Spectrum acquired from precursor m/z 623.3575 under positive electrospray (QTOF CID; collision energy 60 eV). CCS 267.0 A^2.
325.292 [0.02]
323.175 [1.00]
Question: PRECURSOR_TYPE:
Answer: [2M+Na]+
Question: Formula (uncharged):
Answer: C18H24N2O2
